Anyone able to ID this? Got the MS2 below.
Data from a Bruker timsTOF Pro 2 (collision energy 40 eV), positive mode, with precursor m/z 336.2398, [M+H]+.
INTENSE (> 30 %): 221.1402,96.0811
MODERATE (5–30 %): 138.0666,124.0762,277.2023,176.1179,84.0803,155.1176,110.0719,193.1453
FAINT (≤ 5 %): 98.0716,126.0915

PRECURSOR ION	C17H30N5O2+
FRAGMENTS	221.1402 C11H17N4O+; 138.0666 C6H8N3O+; 96.0811 C6H10N+
DIAGNOSTIC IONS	84.0803 = tetrahydropyridinium (piperidine type)
FORMULA	C17H29N5O2
RDBE	6
SMILES	Cc1cc(NC(=O)CN2CCCCC2CC(N)=O)n(C(C)(C)C)n1
